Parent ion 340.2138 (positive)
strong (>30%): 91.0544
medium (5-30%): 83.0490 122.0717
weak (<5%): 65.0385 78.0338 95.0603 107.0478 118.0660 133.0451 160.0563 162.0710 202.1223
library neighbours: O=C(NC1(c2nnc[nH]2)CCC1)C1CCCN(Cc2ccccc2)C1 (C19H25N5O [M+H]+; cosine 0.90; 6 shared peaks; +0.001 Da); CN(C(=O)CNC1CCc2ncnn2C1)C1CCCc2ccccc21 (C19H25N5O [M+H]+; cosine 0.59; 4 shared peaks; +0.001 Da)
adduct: [M+H]+
candidate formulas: C19H25N5O (+1.8 ppm), C16H31F2NO2S (+6.4 ppm), C15H31ClFN3O2 (-7.0 ppm); 22 CHNOPSFCl formulas within 10 ppm
formula: C19H25N5O
fragments: 202.1223 C13H16NO+; 122.0717 C6H8N3+; 107.0478 C7H7O+; 91.0544 C7H7+; 83.0490 C5H7O+
smiles: [nH]1cnnc1C1(NC(=O)C2CN(Cc3ccccc3)CC2C)CCC1
instrument: Bruker timsTOF Pro 2
collision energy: 60 eV
ccs: 185.6
